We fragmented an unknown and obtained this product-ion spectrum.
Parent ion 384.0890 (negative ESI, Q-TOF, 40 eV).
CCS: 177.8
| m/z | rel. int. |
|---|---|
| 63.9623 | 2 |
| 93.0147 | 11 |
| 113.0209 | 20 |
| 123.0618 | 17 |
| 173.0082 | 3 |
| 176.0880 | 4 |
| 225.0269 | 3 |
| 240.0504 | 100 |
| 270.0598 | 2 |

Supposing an [M-H]- ion, M works out to 384.0890 + 1.0073 = 385.0963 Da.
Neutral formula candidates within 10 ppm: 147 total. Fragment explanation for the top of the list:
C18H18F3NO3S +0.9 ppm, 100%
C16H15N7O3S +1.5 ppm, 100%
C13H16FN7O4S -1.5 ppm, 100%
Coverage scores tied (C18H18F3NO3S, C16H15N7O3S); formula set to C18H18F3NO3S (+0.9 ppm, RDBE 9).
Which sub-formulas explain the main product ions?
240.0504 C11H11FNO2S-, loss of C7H6F2O
225.0269 C10H8FNO2S-, loss of C8H9F2O
176.0880 C11H11FN-, loss of C7H6F2O3S
113.0209 C6H3F2-, loss of C12H14FNO3S
93.0147 C6H2F-, loss of C12H15F2NO3S
Substructures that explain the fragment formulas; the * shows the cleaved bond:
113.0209 *c1ccc(F)cc1F
The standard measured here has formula C18H18F3NO3S and structure Cc1cc(S(=O)(=O)NC2(c3ccc(F)cc3F)CCOCC2)ccc1F.
